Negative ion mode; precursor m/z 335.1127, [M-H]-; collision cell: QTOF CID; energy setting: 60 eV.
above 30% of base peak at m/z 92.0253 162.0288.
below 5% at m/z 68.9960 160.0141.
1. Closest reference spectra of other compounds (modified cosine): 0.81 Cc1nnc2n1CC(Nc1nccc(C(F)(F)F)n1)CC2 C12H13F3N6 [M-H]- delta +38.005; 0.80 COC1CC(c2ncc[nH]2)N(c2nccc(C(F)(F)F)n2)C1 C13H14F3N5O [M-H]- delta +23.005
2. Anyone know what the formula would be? C16H15F3N4O
3. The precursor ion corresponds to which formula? C16H14F3N4O-
4. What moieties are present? amide; benzene ring; pyrimidine; trifluoromethyl
5. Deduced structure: O=C(NC1CC1)c1cccc(CNc2nccc(C(F)(F)F)n2)c1
6. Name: N-cyclopropyl-3-({[4-(trifluoromethyl)pyrimidin-2-yl]amino}methyl)benzamide
